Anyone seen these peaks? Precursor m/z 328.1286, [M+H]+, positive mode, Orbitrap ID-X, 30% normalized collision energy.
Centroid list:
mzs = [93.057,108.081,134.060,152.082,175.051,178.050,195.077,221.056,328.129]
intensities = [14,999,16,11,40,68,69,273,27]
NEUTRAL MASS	327.1219
FORMULA	C17H17N3O4
FRAGMENTS	221.056 C10H9N2O4+, 195.077 C9H11N2O3+, 178.050 C9H8NO3+, 175.051 C9H7N2O2+, 108.081 C7H10N+
SMILES	Cc1ccc(NC(=O)NN=Cc2ccc(OCC(=O)O)cc2)cc1
